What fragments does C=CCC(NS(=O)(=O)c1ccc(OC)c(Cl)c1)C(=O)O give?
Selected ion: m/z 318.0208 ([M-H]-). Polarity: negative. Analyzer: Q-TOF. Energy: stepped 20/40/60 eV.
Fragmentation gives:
strong (>30%): 204.973 219.984 318.021
medium (5-30%): 111.001 140.998
weak (<5%): 141.011
CCS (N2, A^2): 169.5
